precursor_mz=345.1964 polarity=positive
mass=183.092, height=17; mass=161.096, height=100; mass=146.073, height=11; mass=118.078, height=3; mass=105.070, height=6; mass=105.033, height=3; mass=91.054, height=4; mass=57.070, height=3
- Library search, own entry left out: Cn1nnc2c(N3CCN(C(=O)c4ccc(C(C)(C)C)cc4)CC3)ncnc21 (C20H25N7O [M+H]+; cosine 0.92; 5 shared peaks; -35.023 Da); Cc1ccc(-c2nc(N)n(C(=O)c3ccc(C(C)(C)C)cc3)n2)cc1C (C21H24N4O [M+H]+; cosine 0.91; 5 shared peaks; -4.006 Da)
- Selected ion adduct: [M+H]+
- Possible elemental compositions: C23H24N2O (+0.8 ppm), C10H23F3N8O2 (-1.4 ppm), C20H25FN2O2 (-2.6 ppm), C13H25FN8S (-4.6 ppm), C11H28N4O8 (-4.6 ppm); 19 CHNOPSFCl formulas within 5 ppm
- Based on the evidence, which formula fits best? C23H24N2O
- Label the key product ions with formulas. 183.092 C12H11N2+; 161.096 C11H13O+; 146.073 C10H10O+
- Are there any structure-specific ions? 105.033 = benzoyl; 57.070 = butyl cation
- Functional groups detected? amide, aniline nitrogen, benzene ring
- Which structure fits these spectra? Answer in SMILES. CC(C)(C)c1ccc(C(=O)Nc2ccc(Nc3ccccc3)cc2)cc1
- Instrument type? Orbitrap ID-X
- Energy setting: NCE 60
